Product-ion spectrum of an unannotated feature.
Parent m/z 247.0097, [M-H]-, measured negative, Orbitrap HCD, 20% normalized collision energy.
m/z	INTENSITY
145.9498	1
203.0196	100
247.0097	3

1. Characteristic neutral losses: CO2 (carbon dioxide) to 203.0196
2. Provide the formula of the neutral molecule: C9H12O4S2
3. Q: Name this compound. 5-(2-Methyl-propane-2-sulfonyl)-thiophene-2-carboxylic acid
4. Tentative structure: CC(C)(C)S(=O)(=O)c1ccc(C(=O)O)s1
